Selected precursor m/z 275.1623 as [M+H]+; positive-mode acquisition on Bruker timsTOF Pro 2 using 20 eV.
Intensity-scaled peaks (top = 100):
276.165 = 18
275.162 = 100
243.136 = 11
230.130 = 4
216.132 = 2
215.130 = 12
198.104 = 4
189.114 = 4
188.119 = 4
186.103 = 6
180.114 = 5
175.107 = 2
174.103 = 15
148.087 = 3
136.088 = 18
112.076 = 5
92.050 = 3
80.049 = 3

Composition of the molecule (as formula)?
C13H18N6O
Can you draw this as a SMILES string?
COC1CN(c2ncc(C)c(C)n2)CC1c1c[nH]nn1
Known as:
2-[(3S,4S)-3-methoxy-4-(1H-1,2,3-triazol-4-yl)pyrrolidin-1-yl]-4,5-dimethylpyrimidine
